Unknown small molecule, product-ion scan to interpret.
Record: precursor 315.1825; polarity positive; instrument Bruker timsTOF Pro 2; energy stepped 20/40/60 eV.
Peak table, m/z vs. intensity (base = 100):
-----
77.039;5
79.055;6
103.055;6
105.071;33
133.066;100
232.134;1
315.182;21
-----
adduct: [M+H]+
neutral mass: 314.1743
precursor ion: C17H23N4O2+
fragments: 133.066 C9H9O+; 105.071 C8H9+; 103.055 C8H7+; 77.039 C6H5+
diagnostic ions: 77.039 = phenyl
formula: C17H22N4O2
rdbe: 9
groups: amide, methoxy, benzene ring, pyrrolidine
smiles: COC1CC(c2nncn2C)N(C(=O)c2ccc(C)cc2C)C1
